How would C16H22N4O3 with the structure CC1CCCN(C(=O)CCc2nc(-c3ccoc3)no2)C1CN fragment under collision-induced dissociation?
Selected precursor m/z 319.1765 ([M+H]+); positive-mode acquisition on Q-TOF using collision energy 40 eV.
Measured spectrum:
over 30%: [112.113 166.124 193.134]
5 to 30%: [83.086 95.086 120.046 135.056 163.051 211.145 302.150]
up to 5%: [84.081 93.070 100.041 109.040 165.140 191.046]
CCS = 170.6
